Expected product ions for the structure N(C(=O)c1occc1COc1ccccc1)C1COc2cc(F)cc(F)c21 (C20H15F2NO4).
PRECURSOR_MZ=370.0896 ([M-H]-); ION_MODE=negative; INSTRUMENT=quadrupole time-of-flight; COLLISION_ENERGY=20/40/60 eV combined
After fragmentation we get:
93.0350[100] <C6H5O->;
153.0153[5] <C8H3F2O->;
256.0426[4];
276.0484[8] <C14H8F2NO3->;
350.0829[2] <C20H13FNO4->;
370.0906[16] <C20H14F2NO4->
